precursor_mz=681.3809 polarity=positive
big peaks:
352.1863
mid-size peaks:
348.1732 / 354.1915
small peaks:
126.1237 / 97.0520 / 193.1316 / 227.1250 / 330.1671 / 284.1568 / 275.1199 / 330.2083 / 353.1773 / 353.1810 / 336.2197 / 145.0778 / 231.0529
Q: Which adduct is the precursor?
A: [2M+Na]+
Q: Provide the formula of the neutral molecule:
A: C16H23N7O
Q: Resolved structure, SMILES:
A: CC1c2nnc(C3CCCC3)n2CCN1C(=O)CCn1ccnn1
Q: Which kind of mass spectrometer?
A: Bruker timsTOF Pro 2
Q: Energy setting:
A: 60 eV
Q: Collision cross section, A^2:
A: 254.0
